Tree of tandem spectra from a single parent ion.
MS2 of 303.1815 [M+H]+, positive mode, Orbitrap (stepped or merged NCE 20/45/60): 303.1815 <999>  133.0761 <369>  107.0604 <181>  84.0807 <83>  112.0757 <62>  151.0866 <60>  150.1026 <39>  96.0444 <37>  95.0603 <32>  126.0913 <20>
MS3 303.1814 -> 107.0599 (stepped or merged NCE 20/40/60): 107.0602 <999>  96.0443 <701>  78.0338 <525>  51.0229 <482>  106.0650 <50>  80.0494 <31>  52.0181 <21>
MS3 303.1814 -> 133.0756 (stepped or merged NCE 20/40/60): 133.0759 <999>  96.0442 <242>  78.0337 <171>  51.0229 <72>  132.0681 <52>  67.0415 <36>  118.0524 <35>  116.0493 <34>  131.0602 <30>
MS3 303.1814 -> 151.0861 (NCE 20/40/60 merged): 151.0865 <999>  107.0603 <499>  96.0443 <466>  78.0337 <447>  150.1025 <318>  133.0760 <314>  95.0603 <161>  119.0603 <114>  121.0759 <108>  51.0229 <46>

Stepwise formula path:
C16H23N4O2+ -(C10H16N2O2)-> C6H7N2+
C16H23N4O2+ -(C8H14N2O2)-> C8H9N2+
C16H23N4O2+ -(C8H12N2O)-> C8H11N2O+
Q: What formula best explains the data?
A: C16H22N4O2
Q: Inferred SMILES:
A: CC(=O)N1CCC(C(=O)NC2CN(c3ccccn3)C2)CC1
